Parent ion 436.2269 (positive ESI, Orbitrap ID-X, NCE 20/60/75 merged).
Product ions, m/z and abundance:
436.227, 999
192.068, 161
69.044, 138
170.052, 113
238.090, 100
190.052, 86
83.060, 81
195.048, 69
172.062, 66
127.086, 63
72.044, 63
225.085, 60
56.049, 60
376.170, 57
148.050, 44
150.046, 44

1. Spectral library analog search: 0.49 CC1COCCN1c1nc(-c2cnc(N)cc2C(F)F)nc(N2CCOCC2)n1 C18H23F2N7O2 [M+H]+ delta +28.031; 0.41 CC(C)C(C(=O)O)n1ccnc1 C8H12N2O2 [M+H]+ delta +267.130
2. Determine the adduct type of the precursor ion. [M+H]+
3. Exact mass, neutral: 435.2194
4. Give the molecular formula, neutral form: C20H27F2N7O2
5. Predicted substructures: pyridine; morpholine
6. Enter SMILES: Nc1cc(C(F)F)c(-c2nc(N3CCOCC3C)nc(N3C(C)COCC3C)n2)cn1
